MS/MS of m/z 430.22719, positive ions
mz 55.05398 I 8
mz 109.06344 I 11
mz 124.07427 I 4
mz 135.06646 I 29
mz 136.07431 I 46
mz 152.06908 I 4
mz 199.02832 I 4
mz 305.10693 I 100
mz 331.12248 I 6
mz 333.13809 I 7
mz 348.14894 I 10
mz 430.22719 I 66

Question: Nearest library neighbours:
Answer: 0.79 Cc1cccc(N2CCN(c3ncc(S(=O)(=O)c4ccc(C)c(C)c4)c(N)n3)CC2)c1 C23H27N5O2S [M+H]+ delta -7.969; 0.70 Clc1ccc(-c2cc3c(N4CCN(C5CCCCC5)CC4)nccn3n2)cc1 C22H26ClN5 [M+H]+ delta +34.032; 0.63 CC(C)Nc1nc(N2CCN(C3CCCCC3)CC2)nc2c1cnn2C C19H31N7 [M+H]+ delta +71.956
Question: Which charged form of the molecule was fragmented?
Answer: [M+H]+
Question: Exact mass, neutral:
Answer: 429.2198
Question: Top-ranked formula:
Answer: C22H31N5O2S
Question: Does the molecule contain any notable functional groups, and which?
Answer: sulfone, tertiary amine, benzene ring, piperazine, pyrimidine
Question: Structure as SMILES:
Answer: Cc1ccc(S(=O)(=O)c2cnc(N3CCN(C4CCCCC4)CC3)nc2N)cc1C
Question: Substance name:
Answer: 2-(4-CYCLOHEXYLPIPERAZIN-1-YL)-5-(3,4-DIMETHYLBENZENESULFONYL)PYRIMIDIN-4-AMINE
Question: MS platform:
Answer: Orbitrap ID-X, MSn scans merged into one pseudo-MS2
Question: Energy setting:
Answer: NCE 20/40/45/60 merged
